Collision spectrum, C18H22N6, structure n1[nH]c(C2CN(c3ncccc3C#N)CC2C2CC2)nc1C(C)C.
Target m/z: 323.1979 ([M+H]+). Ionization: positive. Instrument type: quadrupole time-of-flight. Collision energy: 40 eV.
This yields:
192.150:100 (C11H18N3+)
150.103:65 (C8H12N3+)
132.056:62 (C7H6N3+)
170.072:50 (C10H8N3+)
138.103:38 (C7H12N3+)
112.087:35 (C5H10N3+)
204.150:30 (C12H18N3+)
212.119:24 (C13H14N3+)
195.092:19 (C13H11N2+)
176.118:18 (C10H14N3+)
162.103:18 (C9H12N3+)
124.088:14 (C6H10N3+)
125.095:13 (C6H11N3+)
177.125:13 (C10H15N3+)
188.119:12 (C11H14N3+)
184.087:12 (C11H10N3+)
CCS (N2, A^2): 178.2
